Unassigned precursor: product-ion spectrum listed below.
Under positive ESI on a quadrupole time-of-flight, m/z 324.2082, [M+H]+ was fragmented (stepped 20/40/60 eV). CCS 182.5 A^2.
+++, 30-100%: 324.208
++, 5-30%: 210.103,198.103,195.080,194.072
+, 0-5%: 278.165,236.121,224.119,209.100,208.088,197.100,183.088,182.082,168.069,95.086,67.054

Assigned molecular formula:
C20H25N3O
Which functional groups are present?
methoxy; aniline nitrogen; nitrile; benzene ring; pyridine; piperidine
Output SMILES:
COCC1(C)CCN(c2c(C#N)cnc3c(C)cc(C)cc23)CC1
